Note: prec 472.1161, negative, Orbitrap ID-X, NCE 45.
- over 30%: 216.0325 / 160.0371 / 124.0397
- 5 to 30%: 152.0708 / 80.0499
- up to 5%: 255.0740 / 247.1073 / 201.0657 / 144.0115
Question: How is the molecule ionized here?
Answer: [M-H]-
Question: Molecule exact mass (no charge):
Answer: 473.1232
Question: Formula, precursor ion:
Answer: C20H21F3N3O5S-
Question: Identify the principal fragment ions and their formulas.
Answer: 80.0499 C5H6N-
Question: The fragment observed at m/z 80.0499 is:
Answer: C5H6N-
Question: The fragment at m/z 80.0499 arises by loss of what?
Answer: C15H15F3N2O5S
Question: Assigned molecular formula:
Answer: C20H22F3N3O5S
Question: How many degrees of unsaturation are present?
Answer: 10
Question: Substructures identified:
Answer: ester; amide; sulfonamide; benzene ring; pyrrolidine; trifluoromethyl
Question: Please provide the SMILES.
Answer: CCOC(=O)c1cc(S(=O)(=O)N2CCCC2C(=O)Nc2cccc(C(F)(F)F)c2)cn1C
Question: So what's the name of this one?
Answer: ETHYL 1-METHYL-4-[(2-{[3-(TRIFLUOROMETHYL)PHENYL]CARBAMOYL}PYRROLIDIN-1-YL)SULFONYL]-1H-PYRROLE-2-CARBOXYLATE
